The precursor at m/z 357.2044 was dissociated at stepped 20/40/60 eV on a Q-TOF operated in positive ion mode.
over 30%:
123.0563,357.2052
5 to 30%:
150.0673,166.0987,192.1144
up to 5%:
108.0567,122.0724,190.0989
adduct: [M+H]+
formula: C18H24N6O2
smiles: c1(C2CN(C(=O)c3cc(C)nn3C)CCO2)ccnc(N2CCCC2)n1
